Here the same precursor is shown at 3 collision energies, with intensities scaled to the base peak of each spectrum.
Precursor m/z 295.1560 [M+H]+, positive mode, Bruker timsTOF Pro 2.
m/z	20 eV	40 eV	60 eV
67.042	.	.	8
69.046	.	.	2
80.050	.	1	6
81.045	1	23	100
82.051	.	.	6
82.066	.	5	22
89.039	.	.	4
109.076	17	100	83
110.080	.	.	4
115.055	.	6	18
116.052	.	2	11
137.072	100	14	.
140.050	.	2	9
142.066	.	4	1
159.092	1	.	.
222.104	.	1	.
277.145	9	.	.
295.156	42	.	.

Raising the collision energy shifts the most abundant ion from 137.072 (C7H9N2O+) to 81.045 (C4H5N2+).
What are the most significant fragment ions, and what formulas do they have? 137.072 C7H9N2O+; 116.052 C8H6N+; 115.055 C9H7+; 109.076 C6H9N2+; 82.066 C5H8N+; 81.045 C4H5N2+
Neutral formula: C17H18N4O
Deduced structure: CC(Cc1cnc[nH]1)C(=O)NC1(c2cccc(C#N)c2)CC1
